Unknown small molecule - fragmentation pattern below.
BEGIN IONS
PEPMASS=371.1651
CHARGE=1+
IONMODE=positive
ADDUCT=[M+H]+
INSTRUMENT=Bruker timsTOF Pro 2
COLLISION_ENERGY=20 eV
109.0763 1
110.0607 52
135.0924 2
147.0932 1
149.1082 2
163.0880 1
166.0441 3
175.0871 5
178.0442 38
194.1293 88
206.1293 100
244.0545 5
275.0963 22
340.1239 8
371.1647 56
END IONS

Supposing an [M+H]+ ion, M works out to 371.1651 - 1.0073 = 370.1578 Da.
There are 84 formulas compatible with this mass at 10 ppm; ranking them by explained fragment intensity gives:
C18H22N6OS +0.7 ppm, 100%
C13H17F3N10 -3.1 ppm, 100%
C15H20F2N6O3 +3.6 ppm, 100%
Fragment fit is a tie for C18H22N6OS and C13H17F3N10. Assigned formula C18H22N6OS (+0.7 ppm, RDBE 11).
Top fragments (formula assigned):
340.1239 C17H18N5OS+, loss of methylamine (CH5N)
275.0963 C13H15N4OS+, loss of C5H8N2
244.0545 C12H10N3OS+, loss of C6H13N3
206.1293 C11H16N3O+, loss of C7H7N3S
194.1293 C10H16N3O+, loss of C8H7N3S
178.0442 C8H8N3S+, loss of C10H15N3O
110.0607 C6H8NO+, loss of C12H15N5S
These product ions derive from Cc1cc2c(NCC3CC(=O)N(C)C3c3cnn(C)c3C)ncnc2s1, molecular formula C18H22N6OS.
